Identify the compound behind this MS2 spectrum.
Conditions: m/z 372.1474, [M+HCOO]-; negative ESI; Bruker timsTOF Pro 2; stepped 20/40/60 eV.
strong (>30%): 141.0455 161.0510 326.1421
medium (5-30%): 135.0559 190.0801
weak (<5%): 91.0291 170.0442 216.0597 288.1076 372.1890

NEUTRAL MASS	327.1495
PRECURSOR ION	C18H19FN5O3-
FRAGMENTS	326.1421 C17H17FN5O-; 190.0801 C10H9FN3-; 161.0510 C9H6FN2-; 141.0455 C9H5N2-; 135.0559 C7H7N2O-
NEUTRAL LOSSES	CH2O2 (formic acid from the adduct) to 326.1421
FORMULA	C17H18FN5O
RDBE	11
GROUPS	urea; benzene ring; imidazole; aryl fluoride
SMILES	Cn1ccc(CNC(=O)NCc2ccc(-n3ccnc3)c(F)c2)c1
